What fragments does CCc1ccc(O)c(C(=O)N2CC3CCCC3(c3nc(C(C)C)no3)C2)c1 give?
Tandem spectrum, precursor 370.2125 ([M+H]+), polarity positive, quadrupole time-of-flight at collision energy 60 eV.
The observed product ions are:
minor, 0-5% at m/z 79.054.
intermediate, 5-30% at m/z 77.039 81.070 91.055 93.070 103.055 121.066.
dominant, 30-100% at m/z 110.097 149.061.
Ion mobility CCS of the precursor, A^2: 190.9
